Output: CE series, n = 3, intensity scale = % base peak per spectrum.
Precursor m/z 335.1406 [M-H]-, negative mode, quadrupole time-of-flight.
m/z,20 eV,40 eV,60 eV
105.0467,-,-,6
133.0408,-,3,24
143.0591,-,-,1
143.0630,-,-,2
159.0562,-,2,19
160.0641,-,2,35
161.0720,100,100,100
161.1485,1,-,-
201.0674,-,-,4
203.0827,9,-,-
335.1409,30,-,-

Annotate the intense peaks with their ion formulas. 161.0720 C9H9N2O-, 160.0641 C9H8N2O-, 159.0562 C9H7N2O-, 133.0408 C7H5N2O-
Which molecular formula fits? C20H20N2O3
Identify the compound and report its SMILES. O=C(CC1OCCc2ccccc21)Nc1ccc2c(c1)CCC(=O)N2
Which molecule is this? 2-(3,4-dihydro-1H-2-benzopyran-1-yl)-N-(2-oxo-1,2,3,4-tetrahydroquinolin-6-yl)acetamide
